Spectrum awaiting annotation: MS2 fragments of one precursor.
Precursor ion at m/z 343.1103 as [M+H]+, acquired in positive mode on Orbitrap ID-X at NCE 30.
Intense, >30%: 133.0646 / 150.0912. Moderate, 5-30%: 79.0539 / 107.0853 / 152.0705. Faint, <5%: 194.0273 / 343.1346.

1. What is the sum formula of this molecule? C18H18N2O3S
2. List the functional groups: amide, aniline nitrogen, benzene ring
3. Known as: N-(2,3-dihydro-1,4-benzodioxin-6-ylcarbamothioyl)-4-ethylbenzamide
4. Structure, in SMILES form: CCc1ccc(C(=O)NC(=S)Nc2ccc3c(c2)OCCO3)cc1
